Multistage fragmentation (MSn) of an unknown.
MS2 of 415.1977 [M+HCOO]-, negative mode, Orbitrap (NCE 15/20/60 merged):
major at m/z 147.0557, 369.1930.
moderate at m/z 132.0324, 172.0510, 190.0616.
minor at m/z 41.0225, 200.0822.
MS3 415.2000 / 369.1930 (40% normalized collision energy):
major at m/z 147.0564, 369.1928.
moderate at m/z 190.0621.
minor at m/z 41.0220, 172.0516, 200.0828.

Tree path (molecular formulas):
C21H27N4O5-, minus CH2O2 gives C20H25N4O3-
Give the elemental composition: C20H26N4O3
Top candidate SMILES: Cn1c(=O)[nH]c2ccc(C(=O)NC3CCN(C(=O)C4CCCCC4)C3)cc21
